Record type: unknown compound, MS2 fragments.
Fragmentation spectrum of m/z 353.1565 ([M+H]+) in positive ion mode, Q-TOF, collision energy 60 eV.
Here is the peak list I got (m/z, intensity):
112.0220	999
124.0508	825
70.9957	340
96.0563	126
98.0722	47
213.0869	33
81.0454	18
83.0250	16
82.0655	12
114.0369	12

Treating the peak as [M+H]+ leaves a neutral of 353.1565 - 1.0073 = 352.1492 Da.
62 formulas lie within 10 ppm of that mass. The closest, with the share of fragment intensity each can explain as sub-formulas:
C12H22F2N6O2S -0.2 ppm, 100%
C15H21FN6OS +3.0 ppm, 100%
C14H23ClF2N4O2 +4.2 ppm, 100%
Coverage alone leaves C15H21FN6OS and C12H22F2N6O2S tied. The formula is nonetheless C15H21FN6OS (+3.0 ppm, RDBE 8).
Fragments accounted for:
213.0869 C10H14FN2S+, loss of C5H8N4O
124.0508 C5H6N3O+, loss of C10H16FN3S
112.0220 C5H6NS+, loss of C10H16FN5O
98.0722 C4H8N3+, loss of C11H14FN3OS
The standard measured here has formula C15H21FN6OS and structure Cc1nc(CN2CC(F)CC2CNC(=O)Nc2ccnn2C)cs1.
